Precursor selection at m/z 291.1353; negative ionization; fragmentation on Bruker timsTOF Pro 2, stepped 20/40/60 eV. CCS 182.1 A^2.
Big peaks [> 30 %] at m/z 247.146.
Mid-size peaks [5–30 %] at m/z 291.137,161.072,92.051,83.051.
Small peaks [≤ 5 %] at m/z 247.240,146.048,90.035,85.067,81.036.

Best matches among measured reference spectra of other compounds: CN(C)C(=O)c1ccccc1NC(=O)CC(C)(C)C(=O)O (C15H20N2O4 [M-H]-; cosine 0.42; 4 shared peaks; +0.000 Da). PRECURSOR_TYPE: [M-H]-. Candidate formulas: C15H20N2O4 (+0.9 ppm), C10H20F4N2O3 (+5.4 ppm), C16H21FN2S (+5.6 ppm), C6H19F3N8S (+6.9 ppm), C13H17FN6O (-7.6 ppm); 23 CHNOPSFCl formulas within 10 ppm. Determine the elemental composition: C15H20N2O4. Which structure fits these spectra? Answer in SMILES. c1(C)nc(C(=O)NCCOC2CCCC2)ccc1C(=O)O.
